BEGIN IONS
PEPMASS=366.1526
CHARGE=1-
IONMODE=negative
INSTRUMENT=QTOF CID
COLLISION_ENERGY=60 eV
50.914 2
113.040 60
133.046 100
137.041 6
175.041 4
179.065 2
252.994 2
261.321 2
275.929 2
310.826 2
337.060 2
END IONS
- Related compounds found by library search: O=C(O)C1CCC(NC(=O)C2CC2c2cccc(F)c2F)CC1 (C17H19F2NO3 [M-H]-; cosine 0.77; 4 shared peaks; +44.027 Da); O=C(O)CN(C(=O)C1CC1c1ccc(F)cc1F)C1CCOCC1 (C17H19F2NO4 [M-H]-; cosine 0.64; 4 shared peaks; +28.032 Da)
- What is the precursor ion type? [M+HCOO]-
- Which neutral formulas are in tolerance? C11H21F2N7S (-1.0 ppm), C18H21F2NO2 (+1.1 ppm), C15H22F3NO3 (-2.4 ppm); 29 CHNOPSFCl formulas within 10 ppm
- Anyone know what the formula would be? C18H21F2NO2
- Structure, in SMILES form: CC1(C)C(NC(=O)C2CC2c2cccc(F)c2F)C2CCOC21
